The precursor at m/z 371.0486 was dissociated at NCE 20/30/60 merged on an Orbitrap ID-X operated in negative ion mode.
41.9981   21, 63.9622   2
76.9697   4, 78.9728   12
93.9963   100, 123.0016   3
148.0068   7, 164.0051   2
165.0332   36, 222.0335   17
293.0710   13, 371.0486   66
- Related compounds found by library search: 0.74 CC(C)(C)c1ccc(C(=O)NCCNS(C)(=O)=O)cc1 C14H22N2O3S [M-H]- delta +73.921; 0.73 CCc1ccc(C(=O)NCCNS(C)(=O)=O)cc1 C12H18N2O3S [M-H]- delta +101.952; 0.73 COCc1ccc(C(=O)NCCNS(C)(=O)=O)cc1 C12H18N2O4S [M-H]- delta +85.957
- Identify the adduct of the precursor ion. [M-H]-
- Provide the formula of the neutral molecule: C13H16N4O5S2
- Main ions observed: 293.0710 C12H13N4O3S-; 222.0335 C9H8N3O2S-; 165.0332 C4H9N2O3S-; 148.0068 C4H6NO3S-; 93.9963 CH4NO2S-; 78.9728 HNO2S-; 76.9697 CHO2S-; 41.9981 CNO-
- Any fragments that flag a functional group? 41.9981 = cyanate
- Molecular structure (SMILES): CS(=O)(=O)NC(=O)CCNC(=O)CCc1nc(-c2ccsc2)no1
